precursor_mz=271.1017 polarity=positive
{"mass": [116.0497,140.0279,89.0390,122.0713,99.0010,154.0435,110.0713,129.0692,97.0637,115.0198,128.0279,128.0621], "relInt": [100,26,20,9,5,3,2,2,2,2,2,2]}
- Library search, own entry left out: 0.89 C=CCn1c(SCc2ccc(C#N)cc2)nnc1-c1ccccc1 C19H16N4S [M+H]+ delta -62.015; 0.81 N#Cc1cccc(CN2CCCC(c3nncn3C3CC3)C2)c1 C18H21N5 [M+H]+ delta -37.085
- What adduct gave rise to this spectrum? [M+H]+
- Calc. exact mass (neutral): 270.0939
- What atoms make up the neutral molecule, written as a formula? C14H14N4S
- Which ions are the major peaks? 140.0279 C5H6N3S+, 122.0713 C6H8N3+, 116.0497 C8H6N+, 99.0010 C3H3N2S+, 89.0390 C7H5+
- What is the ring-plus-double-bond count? 10
- Output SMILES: C=CCn1c(C)nnc1SCc1cccc(C#N)c1
- Substance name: 3-({[5-methyl-4-(prop-2-en-1-yl)-4H-1,2,4-triazol-3-yl]sulfanyl}methyl)benzonitrile
- Instrument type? Bruker timsTOF Pro 2
- CE: 40 eV
- CCS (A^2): 161.3
